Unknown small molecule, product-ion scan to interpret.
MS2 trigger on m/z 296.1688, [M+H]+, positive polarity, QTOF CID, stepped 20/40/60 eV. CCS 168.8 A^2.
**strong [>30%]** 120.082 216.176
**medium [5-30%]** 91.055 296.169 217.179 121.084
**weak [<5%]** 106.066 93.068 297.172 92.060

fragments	216.176 C15H22N+, 120.082 C8H10N+, 91.055 C7H7+
formula	C16H25NO2S
smiles	CC1CCCCC1CNc1ccccc1CS(C)(=O)=O
